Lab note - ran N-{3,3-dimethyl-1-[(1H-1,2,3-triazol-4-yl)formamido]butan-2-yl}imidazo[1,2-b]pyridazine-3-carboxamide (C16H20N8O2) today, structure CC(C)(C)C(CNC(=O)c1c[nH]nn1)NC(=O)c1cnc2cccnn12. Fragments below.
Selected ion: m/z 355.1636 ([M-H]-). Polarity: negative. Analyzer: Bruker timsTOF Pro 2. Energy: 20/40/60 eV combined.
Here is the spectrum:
mz,intensity,formula
355.1636,999,C16H19N8O2-
260.1522,548,C13H18N5O-
118.0408,326,C6H4N3-
243.1246,117,C13H15N4O-
187.0623,102,C9H7N4O-
215.0940,58,C11H11N4O-
91.0294,54,
143.0360,42,C7H3N4-
